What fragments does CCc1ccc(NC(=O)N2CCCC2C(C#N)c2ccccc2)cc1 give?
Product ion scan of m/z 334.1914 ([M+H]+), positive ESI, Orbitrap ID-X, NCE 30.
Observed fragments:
70.0650;999 <C4H8N+>
122.0963;427 <C8H12N+>
143.0855;20 <C11H11+>
170.0965;44 <C12H12N+>
187.1230;42 <C12H15N2+>
213.1024;63 <C13H13N2O+>
